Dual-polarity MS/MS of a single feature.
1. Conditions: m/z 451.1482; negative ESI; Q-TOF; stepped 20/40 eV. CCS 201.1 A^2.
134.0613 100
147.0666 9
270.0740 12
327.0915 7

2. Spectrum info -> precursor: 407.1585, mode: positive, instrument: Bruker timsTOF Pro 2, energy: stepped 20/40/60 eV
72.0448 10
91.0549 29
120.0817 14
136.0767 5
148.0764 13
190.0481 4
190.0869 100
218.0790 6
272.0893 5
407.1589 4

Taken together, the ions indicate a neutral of 406.1500 from 451.1482 as [M+HCOO]-; 406.1512 from 407.1585 as [M+H]+.
Elemental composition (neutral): C21H21F3N2O3. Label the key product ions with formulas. from the [M+HCOO]- precursor, 134.0613 C8H8NO-. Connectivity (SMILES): O=C(Cc1ccccc1)NCCC(=O)N1CCCc2cc(OC(F)(F)F)ccc21.
